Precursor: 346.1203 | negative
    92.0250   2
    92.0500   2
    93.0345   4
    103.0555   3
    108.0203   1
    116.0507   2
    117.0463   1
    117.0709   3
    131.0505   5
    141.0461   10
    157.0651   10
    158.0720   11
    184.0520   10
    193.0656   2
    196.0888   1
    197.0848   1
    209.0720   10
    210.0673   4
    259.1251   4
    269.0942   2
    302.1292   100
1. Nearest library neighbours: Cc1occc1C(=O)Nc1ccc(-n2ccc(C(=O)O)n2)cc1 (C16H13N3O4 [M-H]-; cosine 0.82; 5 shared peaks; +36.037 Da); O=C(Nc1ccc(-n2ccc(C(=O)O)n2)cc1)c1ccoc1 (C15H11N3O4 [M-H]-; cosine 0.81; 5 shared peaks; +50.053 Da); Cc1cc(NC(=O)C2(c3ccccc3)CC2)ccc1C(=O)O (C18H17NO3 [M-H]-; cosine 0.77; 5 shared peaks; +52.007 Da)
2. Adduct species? [M-H]-
3. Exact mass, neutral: 347.1270
4. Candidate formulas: C20H17N3O3 (+1.7 ppm), C13H22N3O6P (+8.5 ppm), C9H23ClFN7O2S (-8.9 ppm); 76 CHNOPSFCl formulas within 10 ppm
5. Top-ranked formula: C20H17N3O3
6. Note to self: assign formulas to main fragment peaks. 302.1292 C19H16N3O-; 184.0520 C10H6N3O-; 158.0720 C9H8N3-
7. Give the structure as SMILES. CC1(C(=O)Nc2ccnn2-c2ccccc2)Cc2ccccc2C(=O)O1
8. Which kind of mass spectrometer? Bruker timsTOF Pro 2
9. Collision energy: 40 eV
10. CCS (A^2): 177.9
